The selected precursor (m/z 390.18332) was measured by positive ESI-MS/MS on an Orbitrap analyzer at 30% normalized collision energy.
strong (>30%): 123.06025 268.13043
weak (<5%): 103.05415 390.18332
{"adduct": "[M+H]+", "formula": "C21H20FN7", "fragments": "268.13043 C13H14N7+; 123.06025 C8H8F+", "smiles": "CC(Nc1cc(-c2cnn(C)c2)cc(Nc2cnccn2)n1)c1ccc(F)cc1", "name": "ilginatinib"}
